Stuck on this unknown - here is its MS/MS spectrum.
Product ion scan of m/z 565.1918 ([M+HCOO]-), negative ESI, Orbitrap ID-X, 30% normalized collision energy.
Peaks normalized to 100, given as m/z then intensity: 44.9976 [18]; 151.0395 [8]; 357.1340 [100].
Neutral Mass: 520.1945
Precursor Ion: C27H33O13-
Formula: C26H32O11
Class: Lignans, neolignans and related compounds / Lignan glycosides
Smiles: COc1cc(C2OCC3C(c4ccc(OC5OC(CO)C(O)C(O)C5O)c(OC)c4)OCC23)ccc1O
Name: Epipinoresinol-4'-O-|A-D-glucoside
Reported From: Cistanche tubulosa, Cistanche phelypaea, Balanophora japonica, Valeriana officinalis, among others
